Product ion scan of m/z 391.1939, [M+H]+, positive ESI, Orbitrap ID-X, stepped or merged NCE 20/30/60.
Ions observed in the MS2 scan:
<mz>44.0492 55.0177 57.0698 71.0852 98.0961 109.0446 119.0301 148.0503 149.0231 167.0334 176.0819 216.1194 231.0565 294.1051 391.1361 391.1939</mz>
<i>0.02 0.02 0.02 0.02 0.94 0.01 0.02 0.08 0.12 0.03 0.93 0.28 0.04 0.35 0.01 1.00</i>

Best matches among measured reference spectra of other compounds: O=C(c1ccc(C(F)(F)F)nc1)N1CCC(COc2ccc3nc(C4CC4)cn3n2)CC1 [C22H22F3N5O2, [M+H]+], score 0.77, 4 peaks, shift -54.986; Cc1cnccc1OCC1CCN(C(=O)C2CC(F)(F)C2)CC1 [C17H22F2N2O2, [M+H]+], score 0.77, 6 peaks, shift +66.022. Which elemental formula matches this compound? C20H24F2N4O2. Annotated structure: O=C(C1CC(F)(F)C1)N1CCC(COc2ccc3nc(C4CC4)cn3n2)CC1.
